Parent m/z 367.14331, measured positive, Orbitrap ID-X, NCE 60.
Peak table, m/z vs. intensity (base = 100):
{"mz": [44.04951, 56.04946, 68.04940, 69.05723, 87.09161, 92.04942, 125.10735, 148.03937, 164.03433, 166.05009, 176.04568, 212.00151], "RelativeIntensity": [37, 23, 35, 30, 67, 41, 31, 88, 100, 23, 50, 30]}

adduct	[M+H]+
neutral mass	366.1362
formula	C16H22N4O4S
rdbe	8
smiles	c12ccc(S(=O)(=O)N3CCC(N4CCNCC4)C3)cc1oc(=O)n2C
